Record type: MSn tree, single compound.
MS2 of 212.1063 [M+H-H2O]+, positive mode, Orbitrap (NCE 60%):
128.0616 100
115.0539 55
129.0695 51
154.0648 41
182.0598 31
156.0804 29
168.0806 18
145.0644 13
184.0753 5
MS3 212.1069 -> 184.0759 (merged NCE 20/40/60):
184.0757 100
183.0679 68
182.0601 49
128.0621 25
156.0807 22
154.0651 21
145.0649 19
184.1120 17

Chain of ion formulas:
C14H14NO+ -(C2H4)-> C12H10NO+
1. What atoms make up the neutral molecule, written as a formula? C14H15NO2
2. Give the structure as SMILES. n1(CC)cc(-c2ccccc2)c(C(=O)O)c1C
